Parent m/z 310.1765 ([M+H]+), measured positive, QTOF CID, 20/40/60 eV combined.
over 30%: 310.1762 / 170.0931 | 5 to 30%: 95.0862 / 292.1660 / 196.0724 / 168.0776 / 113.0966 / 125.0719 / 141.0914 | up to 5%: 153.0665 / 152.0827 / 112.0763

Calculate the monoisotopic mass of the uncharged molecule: 309.1689. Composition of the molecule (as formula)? C15H23N3O4. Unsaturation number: 6. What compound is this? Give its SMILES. CCC1OCCCC1C(=O)N1CCC(c2n[nH]c(=O)o2)CC1.
